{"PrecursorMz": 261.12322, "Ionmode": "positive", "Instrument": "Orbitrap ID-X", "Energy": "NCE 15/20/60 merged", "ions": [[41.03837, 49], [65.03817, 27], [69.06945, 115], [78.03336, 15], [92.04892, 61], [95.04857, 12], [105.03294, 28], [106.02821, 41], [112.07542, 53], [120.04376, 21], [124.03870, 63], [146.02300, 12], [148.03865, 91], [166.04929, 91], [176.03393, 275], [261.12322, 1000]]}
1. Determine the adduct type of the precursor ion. [M+H]+
2. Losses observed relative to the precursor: C5H11N (piperidine) to 176.03393
3. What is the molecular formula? C14H16N2O3
4. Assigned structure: O=C1COc2ccc(C(=O)N3CCCCC3)cc2N1
